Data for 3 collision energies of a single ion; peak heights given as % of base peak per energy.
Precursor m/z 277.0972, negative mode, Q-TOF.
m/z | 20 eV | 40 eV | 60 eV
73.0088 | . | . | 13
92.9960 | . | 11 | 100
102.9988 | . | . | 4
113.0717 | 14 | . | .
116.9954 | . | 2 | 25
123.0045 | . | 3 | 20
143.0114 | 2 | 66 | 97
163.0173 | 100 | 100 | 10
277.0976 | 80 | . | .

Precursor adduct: [M-H]-
For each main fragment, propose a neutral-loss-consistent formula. 163.0173 C7H3F4-, 143.0114 C7H2F3-, 123.0045 C7HF2-, 113.0717 C5H9N2O-, 73.0088 C6H-
Based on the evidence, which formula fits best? C12H14F4N2O
Propose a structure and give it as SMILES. CC(CN)N(C)C(=O)c1cc(F)cc(C(F)(F)F)c1
